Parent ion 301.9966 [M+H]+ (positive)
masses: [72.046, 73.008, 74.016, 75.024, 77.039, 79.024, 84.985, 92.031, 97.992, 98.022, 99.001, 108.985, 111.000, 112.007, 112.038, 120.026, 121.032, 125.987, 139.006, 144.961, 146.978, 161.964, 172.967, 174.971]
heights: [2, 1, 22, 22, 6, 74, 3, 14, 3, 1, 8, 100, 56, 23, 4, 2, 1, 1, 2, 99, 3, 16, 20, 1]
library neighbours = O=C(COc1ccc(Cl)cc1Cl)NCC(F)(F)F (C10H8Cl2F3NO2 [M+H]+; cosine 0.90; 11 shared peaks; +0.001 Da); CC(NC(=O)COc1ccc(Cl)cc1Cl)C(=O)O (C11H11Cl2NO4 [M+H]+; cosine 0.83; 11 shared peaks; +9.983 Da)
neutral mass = 300.9884
formula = C10H8Cl2F3NO2
rdbe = 5
smiles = O=C(COc1cc(Cl)ccc1Cl)NCC(F)(F)F
instrument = Bruker timsTOF Pro 2
collision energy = 60 eV
ccs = 161.1
